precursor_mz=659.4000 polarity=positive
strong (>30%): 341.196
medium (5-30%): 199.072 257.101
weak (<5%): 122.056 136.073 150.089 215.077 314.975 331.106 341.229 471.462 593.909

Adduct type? [2M+Na]+. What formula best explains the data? C17H26N4O2. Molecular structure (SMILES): C(C)C(C)(CC)NC(=O)COc1nn(C)c2nc(C)cc(C)c12. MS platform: Bruker timsTOF Pro 2. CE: 60 eV. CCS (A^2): 258.1.
